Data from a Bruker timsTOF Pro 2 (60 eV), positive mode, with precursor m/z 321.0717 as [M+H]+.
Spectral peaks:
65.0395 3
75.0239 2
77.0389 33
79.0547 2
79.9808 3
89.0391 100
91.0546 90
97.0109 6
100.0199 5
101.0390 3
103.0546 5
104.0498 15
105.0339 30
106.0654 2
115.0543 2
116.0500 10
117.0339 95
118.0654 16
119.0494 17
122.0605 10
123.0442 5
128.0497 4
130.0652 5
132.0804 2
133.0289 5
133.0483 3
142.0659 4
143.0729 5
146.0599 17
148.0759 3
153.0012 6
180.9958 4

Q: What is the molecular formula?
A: C12H14F2N2O4S
Q: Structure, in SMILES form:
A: Cc1c(C(=O)N2CC(O)(C(F)F)C2)cccc1S(N)(=O)=O
